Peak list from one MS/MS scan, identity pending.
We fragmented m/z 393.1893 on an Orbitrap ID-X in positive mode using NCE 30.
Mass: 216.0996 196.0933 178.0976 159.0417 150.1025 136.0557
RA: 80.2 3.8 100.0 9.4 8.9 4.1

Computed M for [M+H]+: 393.1893 - 1.0073 = 392.1820
Mass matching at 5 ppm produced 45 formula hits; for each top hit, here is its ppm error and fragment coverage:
C18H20N10O -0.3 ppm, 98%
C20H23F3N4O -0.9 ppm, 100%
C15H21FN10O2 -3.3 ppm, 100%
C17H24F4N4O2 -3.9 ppm, 100%
While C20H23F3N4O and C15H21FN10O2 explain an equal share of the peaks, the assignment goes to C20H23F3N4O (-0.9 ppm, RDBE 10).
Fragments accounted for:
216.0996 C11H13F3N+, loss of C9H11N3O
196.0933 C11H12F2N+, loss of C9H12FN3O
178.0976 C9H12N3O+, loss of C11H12F3N
159.0417 C8H6F3+, loss of C12H18N4O
150.1025 C8H12N3+, loss of C12H12F3NO
Here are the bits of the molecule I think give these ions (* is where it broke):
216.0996 *N(Cc1ccccc1C(F)(F)F)C1CC1
178.0976 *C(=O)c1cnn2c1C(CN)CCC2
159.0417 *Cc1ccccc1C(F)(F)F
150.1025 *c1cnn2c1C(CN)CCC2
Identified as NCC1CCCn2ncc(C(=O)N(Cc3ccccc3C(F)(F)F)C3CC3)c21 (molecular formula C20H23F3N4O).
